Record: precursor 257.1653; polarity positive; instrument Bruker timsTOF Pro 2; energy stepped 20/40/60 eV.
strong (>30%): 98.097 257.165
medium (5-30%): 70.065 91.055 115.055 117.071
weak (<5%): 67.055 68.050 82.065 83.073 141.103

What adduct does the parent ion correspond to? [M+H-H2O]+. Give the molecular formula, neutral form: C16H22N2O2. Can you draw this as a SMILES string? CN(CC1(O)CCC1)C(=O)NC1Cc2ccccc2C1.
